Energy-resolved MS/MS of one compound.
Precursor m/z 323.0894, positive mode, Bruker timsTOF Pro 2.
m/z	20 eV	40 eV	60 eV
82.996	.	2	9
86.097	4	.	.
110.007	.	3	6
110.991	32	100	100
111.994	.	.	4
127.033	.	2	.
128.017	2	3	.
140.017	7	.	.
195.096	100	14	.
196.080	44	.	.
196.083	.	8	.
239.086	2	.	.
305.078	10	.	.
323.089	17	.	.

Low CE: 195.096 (C10H15N2S+) most intense. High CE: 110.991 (C5H3OS+) most intense.
{"adduct": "[M+H]+", "fragments": "305.078 C15H17N2OS2+; 196.080 C10H14NOS+; 195.096 C10H15N2S+; 110.991 C5H3OS+", "formula": "C15H18N2O2S2", "smiles": "CC(C)C(CNC(=O)c1cccs1)NC(=O)c1cccs1", "name": "N-{3-methyl-1-[(thiophen-2-yl)formamido]butan-2-yl}thiophene-2-carboxamide"}
